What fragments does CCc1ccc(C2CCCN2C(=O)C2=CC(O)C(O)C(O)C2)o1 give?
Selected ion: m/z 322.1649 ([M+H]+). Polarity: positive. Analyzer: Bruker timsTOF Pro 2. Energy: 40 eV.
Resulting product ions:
83.0500 [100%] <C5H7O+>
149.0968 [93%] <C10H13O+>
111.0446 [87%] <C6H7O2+>
91.0547 [39%] <C7H7+>
131.0864 [36%] <C10H11+>
93.0704 [33%] <C7H9+>
139.0397 [15%] <C7H7O3+>
116.0626 [12%] <C9H8+>
121.1022 [12%] <C9H13+>
79.0545 [12%] <C6H7+>
105.0703 [10%] <C8H9+>
129.0709 [10%] <C10H9+>
93.0345 [8%] <C6H5O+>
77.0388 [8%] <C6H5+>
121.0653 [6%] <C8H9O+>
69.0339 [6%] <C4H5O+>
107.0496 [6%] <C7H7O+>
161.0971 [4%]
95.0498 [4%] <C6H7O+>
115.0550 [4%] <C9H7+>
